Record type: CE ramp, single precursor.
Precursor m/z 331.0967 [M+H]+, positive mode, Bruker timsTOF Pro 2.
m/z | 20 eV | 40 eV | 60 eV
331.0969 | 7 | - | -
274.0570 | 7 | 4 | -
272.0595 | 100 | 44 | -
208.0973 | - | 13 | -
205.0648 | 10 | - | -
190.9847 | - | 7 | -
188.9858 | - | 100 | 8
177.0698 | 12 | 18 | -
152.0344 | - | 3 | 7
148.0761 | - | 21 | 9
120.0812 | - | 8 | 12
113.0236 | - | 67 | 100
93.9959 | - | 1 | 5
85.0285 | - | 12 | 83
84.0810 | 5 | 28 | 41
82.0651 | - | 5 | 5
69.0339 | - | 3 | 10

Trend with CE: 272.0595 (C11H14NO5S+) dominant early, 113.0236 (C5H5O3+) dominant late.
- Can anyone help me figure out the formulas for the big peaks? 272.0595 C11H14NO5S+, 205.0648 C7H13N2O3S+, 188.9858 C6H5O5S+, 177.0698 C6H13N2O2S+, 113.0236 C5H5O3+, 85.0285 C4H5O2+, 84.0810 C5H10N+, 69.0339 C4H5O+
- Anyone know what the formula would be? C13H18N2O6S
- Identify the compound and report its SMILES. CNC(=O)C1CCCCN1S(=O)(=O)c1ccc(C(=O)OC)o1
